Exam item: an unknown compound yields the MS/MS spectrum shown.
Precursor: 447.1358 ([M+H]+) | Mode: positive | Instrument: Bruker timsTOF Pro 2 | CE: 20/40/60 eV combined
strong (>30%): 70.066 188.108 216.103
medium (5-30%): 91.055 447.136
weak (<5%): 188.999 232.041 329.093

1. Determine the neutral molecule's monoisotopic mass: 446.1276
2. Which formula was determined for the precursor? C22H25Cl2N4O2+
3. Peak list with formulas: 216.103 C13H14NO2+, 188.108 C12H14NO+, 91.055 C7H7+, 70.066 C4H8N+
4. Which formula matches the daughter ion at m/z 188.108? C12H14NO+
5. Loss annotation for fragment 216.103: C9H11Cl2N3
6. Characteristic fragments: 91.055 = benzyl/tropylium; 70.066 = pyrrolinium (proline/pyrrolidine immonium)
7. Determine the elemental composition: C22H24Cl2N4O2
8. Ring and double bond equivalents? 12
9. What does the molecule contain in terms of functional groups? amide; benzene ring; pyridine; piperazine; pyrrolidine; aryl chloride
10. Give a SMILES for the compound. O=C(C1CCCN1C(=O)Cc1ccccc1)N1CCN(c2ncc(Cl)cc2Cl)CC1
